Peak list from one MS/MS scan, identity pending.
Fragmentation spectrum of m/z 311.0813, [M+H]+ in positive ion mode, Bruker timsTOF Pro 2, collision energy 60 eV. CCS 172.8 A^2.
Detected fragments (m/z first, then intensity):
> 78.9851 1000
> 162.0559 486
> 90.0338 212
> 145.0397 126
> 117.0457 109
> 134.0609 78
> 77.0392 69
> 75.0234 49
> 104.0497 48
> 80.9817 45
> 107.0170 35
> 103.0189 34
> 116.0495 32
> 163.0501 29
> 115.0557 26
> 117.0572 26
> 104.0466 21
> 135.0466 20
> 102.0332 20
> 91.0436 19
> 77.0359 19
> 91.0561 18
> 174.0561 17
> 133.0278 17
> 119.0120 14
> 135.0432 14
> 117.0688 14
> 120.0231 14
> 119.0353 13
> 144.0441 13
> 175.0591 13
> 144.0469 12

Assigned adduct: [M+H]+. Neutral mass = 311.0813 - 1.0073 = 310.0740 Da.
Tolerance 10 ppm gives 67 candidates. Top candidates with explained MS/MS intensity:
C11H12FN6O2P -1.0 ppm, 98%
C12H14N4O4S +1.4 ppm, 98%
C8H13F2N6O3P -4.7 ppm, 94%
Parsimony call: C12H14N4O4S (+1.4 ppm, RDBE 8) beats C11H12FN6O2P, which covers the fragments equally but needs more heteroatom kinds.
Which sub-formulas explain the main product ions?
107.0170 C3H7O2S+, loss of C9H8N4O2
103.0189 C7H3O+, loss of C5H12N4O3S
78.9851 CH3O2S+, loss of C11H12N4O2
77.0392 C6H5+, loss of C6H10N4O4S; phenyl
75.0234 C6H3+, loss of C6H12N4O4S
Match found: C12H14N4O4S / COC(=O)c1ccc(-c2nnn(CCS(C)(=O)=O)n2)cc1
Isomeric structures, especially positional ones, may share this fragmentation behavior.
